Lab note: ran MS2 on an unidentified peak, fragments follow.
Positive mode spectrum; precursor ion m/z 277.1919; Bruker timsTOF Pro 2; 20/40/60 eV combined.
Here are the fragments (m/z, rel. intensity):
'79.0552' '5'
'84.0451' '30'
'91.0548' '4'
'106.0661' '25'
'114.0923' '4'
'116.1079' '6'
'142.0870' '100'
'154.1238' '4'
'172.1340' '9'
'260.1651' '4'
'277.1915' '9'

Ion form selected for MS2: [M+H]+. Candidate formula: C16H24N2O2. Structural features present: amide; primary amine; benzene ring; morpholine. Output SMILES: CC1CN(C(=O)C(C)C(N)c2ccccc2)C(C)CO1.
